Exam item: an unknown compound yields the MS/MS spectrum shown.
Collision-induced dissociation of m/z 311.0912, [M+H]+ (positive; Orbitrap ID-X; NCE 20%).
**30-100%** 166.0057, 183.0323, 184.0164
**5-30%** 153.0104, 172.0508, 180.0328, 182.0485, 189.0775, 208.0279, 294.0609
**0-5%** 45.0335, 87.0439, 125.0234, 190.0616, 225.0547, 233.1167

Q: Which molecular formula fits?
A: C13H15ClN4O3
Q: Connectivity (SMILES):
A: C(N)(=O)c1cc(Cl)ccc1NCc1noc(CCOC)n1
